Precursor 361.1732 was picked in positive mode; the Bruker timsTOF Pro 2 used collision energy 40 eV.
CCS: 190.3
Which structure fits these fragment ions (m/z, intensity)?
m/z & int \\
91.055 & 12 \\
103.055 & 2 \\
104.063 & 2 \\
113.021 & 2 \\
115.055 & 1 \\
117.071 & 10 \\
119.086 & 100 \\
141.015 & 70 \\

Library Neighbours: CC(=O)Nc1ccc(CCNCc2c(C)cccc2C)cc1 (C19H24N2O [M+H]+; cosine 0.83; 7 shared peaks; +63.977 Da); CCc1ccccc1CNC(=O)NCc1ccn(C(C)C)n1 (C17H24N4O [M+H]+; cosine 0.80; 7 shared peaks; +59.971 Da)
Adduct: [M+H]+
Neutral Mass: 360.1649
Candidate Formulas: C17H23F3N2O3 (-0.4 ppm), C20H22F2N2O2 (+2.7 ppm), C13H28O11 (+7.7 ppm), C11H26ClFN6O4 (-8.0 ppm); 69 CHNOPSFCl formulas within 10 ppm
Formula: C20H22F2N2O2
Groups: amide, benzene ring, aryl fluoride
Smiles: Cc1ccccc1C(C)NC(=O)CCCNC(=O)c1ccc(F)cc1F
Name: 4-[(2,4-difluorophenyl)formamido]-N-[1-(2-methylphenyl)ethyl]butanamide
